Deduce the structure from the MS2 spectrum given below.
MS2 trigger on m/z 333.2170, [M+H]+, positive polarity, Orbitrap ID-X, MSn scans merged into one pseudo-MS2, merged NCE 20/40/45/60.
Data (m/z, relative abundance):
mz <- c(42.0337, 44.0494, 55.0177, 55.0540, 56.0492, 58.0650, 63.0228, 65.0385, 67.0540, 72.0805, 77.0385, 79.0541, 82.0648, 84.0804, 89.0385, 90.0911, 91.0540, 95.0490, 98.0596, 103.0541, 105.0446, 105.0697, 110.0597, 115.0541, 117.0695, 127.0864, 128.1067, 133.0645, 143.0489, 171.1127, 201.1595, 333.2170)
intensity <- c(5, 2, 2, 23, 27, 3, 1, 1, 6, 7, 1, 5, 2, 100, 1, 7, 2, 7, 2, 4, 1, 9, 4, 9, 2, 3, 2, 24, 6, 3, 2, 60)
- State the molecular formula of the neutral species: C19H28N2O3
- Structure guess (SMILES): CN(CCCO)C1CCN(C(=O)C2(O)Cc3ccccc3C2)CC1
